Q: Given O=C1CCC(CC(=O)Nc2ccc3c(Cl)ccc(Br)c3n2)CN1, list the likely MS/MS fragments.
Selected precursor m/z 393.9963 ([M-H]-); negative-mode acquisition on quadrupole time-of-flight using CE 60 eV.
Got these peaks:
Product m/z:
254.933 78.920 227.923 135.032 139.031
relative abundance:
100 98 11 8 7
ion:
[C9H5BrClN2-] [Br-] - - -
CCS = 183.6
